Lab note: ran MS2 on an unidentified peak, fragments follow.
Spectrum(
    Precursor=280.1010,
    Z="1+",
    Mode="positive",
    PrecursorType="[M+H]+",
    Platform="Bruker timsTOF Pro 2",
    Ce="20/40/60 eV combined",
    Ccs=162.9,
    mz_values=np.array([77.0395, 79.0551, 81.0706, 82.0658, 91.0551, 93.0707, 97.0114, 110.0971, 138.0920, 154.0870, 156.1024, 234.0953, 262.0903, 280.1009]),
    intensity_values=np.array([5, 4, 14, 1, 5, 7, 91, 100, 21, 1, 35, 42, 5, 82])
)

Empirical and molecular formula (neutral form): C14H17NO3S. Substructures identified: carboxylic acid, amide, pyrrolidine, thiophene. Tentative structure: O=C(Cc1ccsc1)N1CC2CCCC2(C(=O)O)C1. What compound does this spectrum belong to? rac-(3aR,6aR)-2-[2-(thiophen-3-yl)acetyl]-octahydrocyclopenta[c]pyrrole-3a-carboxylic acid.
